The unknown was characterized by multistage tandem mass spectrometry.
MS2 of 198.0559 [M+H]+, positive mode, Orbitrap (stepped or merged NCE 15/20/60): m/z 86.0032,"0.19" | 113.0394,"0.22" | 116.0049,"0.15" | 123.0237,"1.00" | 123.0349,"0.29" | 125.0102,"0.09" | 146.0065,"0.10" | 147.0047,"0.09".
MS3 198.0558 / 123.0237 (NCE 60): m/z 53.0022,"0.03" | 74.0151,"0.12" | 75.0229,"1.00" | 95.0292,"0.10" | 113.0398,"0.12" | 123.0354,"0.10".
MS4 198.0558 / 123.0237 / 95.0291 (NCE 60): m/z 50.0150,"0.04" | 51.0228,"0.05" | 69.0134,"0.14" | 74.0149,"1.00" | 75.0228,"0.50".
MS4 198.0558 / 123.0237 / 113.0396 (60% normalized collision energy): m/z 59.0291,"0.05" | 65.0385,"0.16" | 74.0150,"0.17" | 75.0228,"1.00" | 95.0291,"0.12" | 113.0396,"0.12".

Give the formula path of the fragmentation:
C9H9FNO3+, minus C2H5NO2 gives C7H4FO+, minus CO gives C6H4F+
{"formula": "C9H8FNO3", "smiles": "O=C(O)CNC(=O)c1ccccc1F"}
